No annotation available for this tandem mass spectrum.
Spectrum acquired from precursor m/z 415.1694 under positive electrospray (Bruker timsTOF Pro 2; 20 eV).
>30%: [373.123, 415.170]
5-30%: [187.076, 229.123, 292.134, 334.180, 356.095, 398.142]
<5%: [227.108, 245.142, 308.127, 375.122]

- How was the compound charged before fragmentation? [M+H]+
- What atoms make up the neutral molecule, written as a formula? C22H26N2O4S
- Structure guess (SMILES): CC(C)c1ccc2c(c1)C1(CCO2)CC1C(=O)NCc1ccc(S(N)(=O)=O)cc1
